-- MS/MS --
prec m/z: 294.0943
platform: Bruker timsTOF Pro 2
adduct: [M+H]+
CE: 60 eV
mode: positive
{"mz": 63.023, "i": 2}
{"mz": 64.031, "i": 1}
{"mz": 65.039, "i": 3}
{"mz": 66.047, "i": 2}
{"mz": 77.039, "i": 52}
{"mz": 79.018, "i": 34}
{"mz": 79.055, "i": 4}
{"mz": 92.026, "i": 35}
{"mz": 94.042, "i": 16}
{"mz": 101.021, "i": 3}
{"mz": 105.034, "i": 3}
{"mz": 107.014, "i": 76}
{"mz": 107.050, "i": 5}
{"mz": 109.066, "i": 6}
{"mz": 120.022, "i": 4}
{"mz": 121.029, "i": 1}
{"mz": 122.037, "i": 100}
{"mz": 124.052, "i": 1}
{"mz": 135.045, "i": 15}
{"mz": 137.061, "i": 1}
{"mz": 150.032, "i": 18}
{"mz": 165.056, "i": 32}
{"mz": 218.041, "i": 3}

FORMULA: C15H13F2NO3
SMILES: O(C)c1ccc(OC)c(C(=O)Nc2cc(F)ccc2F)c1
